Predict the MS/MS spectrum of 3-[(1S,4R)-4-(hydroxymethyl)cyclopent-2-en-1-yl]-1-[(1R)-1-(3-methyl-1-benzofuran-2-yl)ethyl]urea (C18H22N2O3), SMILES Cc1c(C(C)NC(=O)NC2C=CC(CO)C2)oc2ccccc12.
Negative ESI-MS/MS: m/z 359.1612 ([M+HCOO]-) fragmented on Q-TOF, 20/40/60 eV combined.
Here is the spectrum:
dominant (>30%): 133.066 [C9H9O-]	174.093 [C11H12NO-]	313.156 [C18H21N2O3-]
intermediate (5-30%): 200.073 [C12H10NO2-]	285.173	359.162
minor (<5%): 193.096
Ion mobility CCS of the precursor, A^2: 190.8
